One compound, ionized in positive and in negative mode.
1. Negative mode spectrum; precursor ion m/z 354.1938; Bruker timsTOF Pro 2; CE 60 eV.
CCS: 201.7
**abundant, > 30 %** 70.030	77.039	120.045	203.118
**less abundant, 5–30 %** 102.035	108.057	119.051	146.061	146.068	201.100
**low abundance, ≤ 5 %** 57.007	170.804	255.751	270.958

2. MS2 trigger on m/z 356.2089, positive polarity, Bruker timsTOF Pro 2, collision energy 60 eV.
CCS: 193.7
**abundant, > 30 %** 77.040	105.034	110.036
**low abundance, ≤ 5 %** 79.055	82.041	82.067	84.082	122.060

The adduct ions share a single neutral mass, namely 355.2011 from 354.1938 as [M-H]-, 355.2016 from 356.2089 as [M+H]+.
formula: C19H25N5O2
fragments: from the [M+H]+ precursor, 110.036 C4H4N3O+, 105.034 C7H5O+, 84.082 C5H10N+, 82.041 C3H4N3+, 77.040 C6H5+
smiles: CC(C)n1cc(NC(=O)N2CCC(NC(=O)c3ccccc3)CC2)cn1
